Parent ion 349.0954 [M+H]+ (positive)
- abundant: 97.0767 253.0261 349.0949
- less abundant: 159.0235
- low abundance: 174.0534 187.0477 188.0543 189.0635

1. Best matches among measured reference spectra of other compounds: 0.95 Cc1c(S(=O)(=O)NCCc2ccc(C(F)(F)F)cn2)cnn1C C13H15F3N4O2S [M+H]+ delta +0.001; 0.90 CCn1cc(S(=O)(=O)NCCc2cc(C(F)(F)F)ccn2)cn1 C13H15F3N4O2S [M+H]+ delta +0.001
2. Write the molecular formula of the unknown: C13H15F3N4O2S
3. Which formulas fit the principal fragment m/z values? 253.0261 C8H8F3N2O2S+; 174.0534 C8H7F3N+; 97.0767 C5H9N2+
4. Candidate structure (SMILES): CCn1cc(S(=O)(=O)NCCc2ccc(C(F)(F)F)cn2)cn1
5. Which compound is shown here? 1-ethyl-N-{2-[5-(trifluoromethyl)pyridin-2-yl]ethyl}-1H-pyrazole-4-sulfonamide
6. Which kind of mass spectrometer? Bruker timsTOF Pro 2
7. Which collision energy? 20 eV
